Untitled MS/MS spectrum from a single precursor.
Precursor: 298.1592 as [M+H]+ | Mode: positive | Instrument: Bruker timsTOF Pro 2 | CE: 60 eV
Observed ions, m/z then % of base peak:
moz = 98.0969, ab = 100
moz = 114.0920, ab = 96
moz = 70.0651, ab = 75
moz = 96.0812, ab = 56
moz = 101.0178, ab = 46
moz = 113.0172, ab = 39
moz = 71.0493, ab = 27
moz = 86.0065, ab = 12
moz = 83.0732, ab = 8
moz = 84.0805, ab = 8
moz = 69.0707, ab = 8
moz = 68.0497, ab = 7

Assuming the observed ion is [M+H]+, M is 298.1592 - 1.0073 = 297.1519 Da.
Elemental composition C14H23N3O2S (+2.8 ppm, RDBE 5), picked from 20 formulas within 10 ppm.
Peak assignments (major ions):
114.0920 C6H12NO+, loss of C8H12N2OS
113.0172 C4H5N2S+, loss of C10H19NO2
101.0178 C3H5N2S+, loss of C11H19NO2
98.0969 C6H12N+, loss of C8H12N2O2S
96.0812 C6H10N+, loss of C8H14N2O2S
86.0065 C3H4NS+, loss of C11H20N2O2
83.0732 C5H9N+, loss of C9H15N2O2S
71.0493 C4H7O+, loss of C10H17N3OS
70.0651 C4H8N+, loss of C10H16N2O2S
Q: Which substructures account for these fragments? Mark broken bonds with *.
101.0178 *Nc1nccs1
98.0969 *CN1CCC(*)CC1
96.0812 *CN1CCC(*)CC1
86.0065 *c1nccs1
Confirmed: CC(C)COC1CCN(CC(=O)Nc2nccs2)CC1 (C14H23N3O2S).
